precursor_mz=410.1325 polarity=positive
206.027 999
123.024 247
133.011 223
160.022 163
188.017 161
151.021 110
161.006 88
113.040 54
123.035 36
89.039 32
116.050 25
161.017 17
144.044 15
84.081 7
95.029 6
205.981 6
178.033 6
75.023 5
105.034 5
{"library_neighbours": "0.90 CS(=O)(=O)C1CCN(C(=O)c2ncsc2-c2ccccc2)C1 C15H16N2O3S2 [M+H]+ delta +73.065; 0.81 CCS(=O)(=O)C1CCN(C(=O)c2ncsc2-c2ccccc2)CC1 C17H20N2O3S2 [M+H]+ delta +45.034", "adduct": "[M+H]+", "formula": "C22H20FN3O2S", "fragments": "188.017 C10H6NOS+, 160.022 C9H6NS+, 123.024 C7H4FO+, 89.039 C7H5+", "groups": "amide, benzene ring, thiazole, aryl fluoride", "smiles": "O=C(c1cccc(F)c1)N1CCCN(C(=O)c2ncsc2-c2ccccc2)CC1", "instrument": "Orbitrap ID-X", "collision_energy": "60% (normalized)"}
